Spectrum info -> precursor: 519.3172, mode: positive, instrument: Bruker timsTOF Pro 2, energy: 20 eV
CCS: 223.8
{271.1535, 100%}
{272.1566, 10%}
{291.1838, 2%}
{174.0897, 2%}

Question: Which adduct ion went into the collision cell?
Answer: [2M+Na]+
Question: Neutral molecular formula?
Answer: C13H20N4O
Question: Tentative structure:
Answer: CC#CCN1CCCC(O)(Cc2nncn2C)C1
